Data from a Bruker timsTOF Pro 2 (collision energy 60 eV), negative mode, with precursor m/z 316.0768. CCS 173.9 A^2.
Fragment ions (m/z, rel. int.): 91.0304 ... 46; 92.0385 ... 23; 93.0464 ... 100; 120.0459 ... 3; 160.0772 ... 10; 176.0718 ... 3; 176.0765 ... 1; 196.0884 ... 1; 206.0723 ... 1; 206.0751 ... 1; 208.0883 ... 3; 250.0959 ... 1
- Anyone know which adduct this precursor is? [M-H]-
- Which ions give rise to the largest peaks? 160.0772 C10H10NO-; 93.0464 C5H5N2-; 92.0385 C5H4N2-; 91.0304 C5H3N2-
- m/z 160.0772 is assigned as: C10H10NO-
- Anyone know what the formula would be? C15H15N3O3S
- Groups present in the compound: lactam; aniline nitrogen; sulfonamide; benzene ring; pyridine
- Translate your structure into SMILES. O=C1CCCc2cc(S(=O)(=O)Nc3cccnc3)ccc2N1
- Library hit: 2-oxo-N-(pyridin-3-yl)-2,3,4,5-tetrahydro-1H-1-benzazepine-7-sulfonamide
